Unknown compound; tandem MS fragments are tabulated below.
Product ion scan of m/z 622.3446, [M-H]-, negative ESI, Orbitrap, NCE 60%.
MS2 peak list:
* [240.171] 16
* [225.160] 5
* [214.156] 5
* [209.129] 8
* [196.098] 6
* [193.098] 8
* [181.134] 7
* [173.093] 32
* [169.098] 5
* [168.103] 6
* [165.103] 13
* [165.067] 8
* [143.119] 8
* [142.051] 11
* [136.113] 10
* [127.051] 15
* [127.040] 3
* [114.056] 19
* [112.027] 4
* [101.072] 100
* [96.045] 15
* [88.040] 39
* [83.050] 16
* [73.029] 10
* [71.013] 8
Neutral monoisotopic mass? 623.3530
Precursor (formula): C30H48N5O9-
Major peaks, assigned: 73.029 C3H5O2-; 71.013 C3H3O2-
Give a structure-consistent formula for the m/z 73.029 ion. C3H5O2-
Which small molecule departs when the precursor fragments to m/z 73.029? C27H43N5O7
Determine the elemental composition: C30H49N5O9
Calc. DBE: 9
Which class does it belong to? Depsipeptides
Detected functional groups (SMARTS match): carboxylic acid, lactone, lactam, pyrrolidine
Q: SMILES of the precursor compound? CCC(C)C1NC(=O)C2CCCN2C(=O)C(CC(C)C(=O)O)OC(=O)CCNC(=O)C(C)N(C)C(=O)C(C(C)C)N(C)C1=O
Name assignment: Destruxin D
